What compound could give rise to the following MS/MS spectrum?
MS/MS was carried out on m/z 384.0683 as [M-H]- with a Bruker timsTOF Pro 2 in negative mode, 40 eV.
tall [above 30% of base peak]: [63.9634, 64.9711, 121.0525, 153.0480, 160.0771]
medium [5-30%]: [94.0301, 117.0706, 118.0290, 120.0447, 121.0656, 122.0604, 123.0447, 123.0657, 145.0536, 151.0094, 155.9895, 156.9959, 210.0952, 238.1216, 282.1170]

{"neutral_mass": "385.0751", "precursor_ion": "C17H19ClNO5S-", "fragments": "160.0771 C10H10NO-, 153.0480 C9H10Cl-, 151.0094 C7H5NOS-, 64.9711 HO2S-, 63.9634 O2S-", "formula": "C17H20ClNO5S", "rdbe": "8", "smiles": "CC(C)(C(=O)N1CC2(C1)C(C(=O)O)CCS2(=O)=O)c1ccccc1Cl"}
